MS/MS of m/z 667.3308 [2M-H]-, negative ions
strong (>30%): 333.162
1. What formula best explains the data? C18H23FN2O3
2. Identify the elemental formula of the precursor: C36H45F2N4O6-
3. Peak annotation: 333.162 C18H22FN2O3-
4. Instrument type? Bruker timsTOF Pro 2
5. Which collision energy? 20 eV
6. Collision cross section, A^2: 251.8
